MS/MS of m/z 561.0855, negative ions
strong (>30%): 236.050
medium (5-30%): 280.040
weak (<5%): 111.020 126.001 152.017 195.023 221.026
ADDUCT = [2M-H]-
NEUTRAL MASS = 281.0470
FORMULA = C11H11N3O4S
SMILES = Cc1noc(C(C)NC(=O)c2ccc(C(=O)O)s2)n1
INSTRUMENT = Bruker timsTOF Pro 2
COLLISION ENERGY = stepped 20/40/60 eV
CCS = 229.6
